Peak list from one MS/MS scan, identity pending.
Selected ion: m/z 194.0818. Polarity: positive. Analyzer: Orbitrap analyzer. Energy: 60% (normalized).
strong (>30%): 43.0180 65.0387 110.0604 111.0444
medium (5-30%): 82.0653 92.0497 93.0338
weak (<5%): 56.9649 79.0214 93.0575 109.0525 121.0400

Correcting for [M+H]+, the parent compound comes out at 194.0818 - 1.0073 = 193.0745 Da.
Accurate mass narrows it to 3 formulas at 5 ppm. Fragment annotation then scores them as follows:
C7H12FNO4 -2.7 ppm, 19%
C10H11NO3 +3.3 ppm, 97%
C8H13F2NS +4.4 ppm, 23%
m/z 110.0604 fits C6H8NO+ from C10H11NO3 but has no sub-formula in C8H13F2NS.
Top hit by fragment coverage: C10H11NO3 [+3.3 ppm, RDBE 6]
Product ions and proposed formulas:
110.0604 C6H8NO+, loss of C4H4O2
109.0525 C6H7NO+, loss of C4H5O2
93.0575 C6H7N+, loss of C4H5O3
93.0338 C6H5O+, loss of C4H7NO2
92.0497 C6H6N+, loss of C4H6O3
82.0653 C5H8N+, loss of C5H4O3
65.0387 C5H5+, loss of C5H7NO3
43.0180 C2H3O+, loss of C8H9NO2
Annotated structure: Diacetamate (C10H11NO3), CC(=O)Nc1ccc(OC(C)=O)cc1
Which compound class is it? Phenol esters
